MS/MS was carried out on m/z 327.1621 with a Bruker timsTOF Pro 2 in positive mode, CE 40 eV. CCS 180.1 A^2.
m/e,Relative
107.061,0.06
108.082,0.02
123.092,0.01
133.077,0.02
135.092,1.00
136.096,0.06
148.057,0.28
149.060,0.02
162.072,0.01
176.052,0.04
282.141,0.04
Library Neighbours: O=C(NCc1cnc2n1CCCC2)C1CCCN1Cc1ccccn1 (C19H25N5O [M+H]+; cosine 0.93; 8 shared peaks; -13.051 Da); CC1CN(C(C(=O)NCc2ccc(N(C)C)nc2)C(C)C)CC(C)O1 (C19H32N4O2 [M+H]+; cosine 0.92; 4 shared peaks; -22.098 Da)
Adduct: [M+H]+
Neutral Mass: 326.1543
Candidate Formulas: C18H19FN4O (+1.6 ppm), C10H23FN6O3S (+3.6 ppm), C14H28Cl2N2O2 (+6.3 ppm); 41 CHNOPSFCl formulas within 10 ppm
Formula: C18H19FN4O
Fragments: 176.052 C10H7FNO+; 148.057 C9H7FN+
Groups: amide, benzene ring, indole, pyrazole, aryl fluoride
Smiles: O=C(Cc1c[nH]c2cc(F)ccc12)NCc1[nH]nc2c1CCCC2
Name: 2-(6-fluoro-1H-indol-3-yl)-N-[(4,5,6,7-tetrahydro-2H-indazol-3-yl)methyl]acetamide
